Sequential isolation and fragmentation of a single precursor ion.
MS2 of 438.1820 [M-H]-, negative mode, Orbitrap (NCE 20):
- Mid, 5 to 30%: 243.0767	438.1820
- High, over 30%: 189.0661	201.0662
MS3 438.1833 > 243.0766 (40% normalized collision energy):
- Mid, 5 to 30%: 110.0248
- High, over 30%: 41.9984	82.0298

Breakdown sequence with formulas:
C27H24N3O3- -(C14H13N)-> C13H11N2O3-
formula	C27H25N3O3
smiles	Cc1cccc(N2C(=O)NC(CCC(=O)N3Cc4ccccc4-c4ccccc4C3)C2=O)c1
